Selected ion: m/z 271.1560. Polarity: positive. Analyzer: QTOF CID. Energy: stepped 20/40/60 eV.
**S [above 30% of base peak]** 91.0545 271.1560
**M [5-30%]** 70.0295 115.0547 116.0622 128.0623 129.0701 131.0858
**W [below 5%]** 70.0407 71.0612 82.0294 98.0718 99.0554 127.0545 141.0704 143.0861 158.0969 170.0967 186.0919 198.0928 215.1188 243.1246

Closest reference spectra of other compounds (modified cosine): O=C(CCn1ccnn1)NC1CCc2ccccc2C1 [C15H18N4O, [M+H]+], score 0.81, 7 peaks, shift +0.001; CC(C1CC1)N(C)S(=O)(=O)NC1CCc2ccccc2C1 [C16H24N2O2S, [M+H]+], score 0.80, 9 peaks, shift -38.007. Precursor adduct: [M+H]+. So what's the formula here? C15H18N4O. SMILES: n1cc(C(=O)NCC2Cc3ccccc3C2)n(CC)n1. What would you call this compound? N-[(2,3-dihydro-1H-inden-2-yl)methyl]-1-ethyl-1H-1,2,3-triazole-5-carboxamide.
